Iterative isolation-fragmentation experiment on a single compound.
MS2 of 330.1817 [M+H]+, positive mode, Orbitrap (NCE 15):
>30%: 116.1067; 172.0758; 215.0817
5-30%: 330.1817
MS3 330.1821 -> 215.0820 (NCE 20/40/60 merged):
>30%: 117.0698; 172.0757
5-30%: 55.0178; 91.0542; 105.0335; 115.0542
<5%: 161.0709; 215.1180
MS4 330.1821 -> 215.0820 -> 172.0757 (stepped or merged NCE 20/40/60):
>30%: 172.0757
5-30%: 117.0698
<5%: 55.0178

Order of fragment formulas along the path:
C18H24N3O3+ -(C6H13NO)-> C12H11N2O2+ -(CHNO)-> C11H10NO+
Assigned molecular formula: C18H23N3O3. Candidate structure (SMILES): CC1CN(C(=O)NC(C)c2ncc(-c3ccccc3)o2)CC(C)O1.
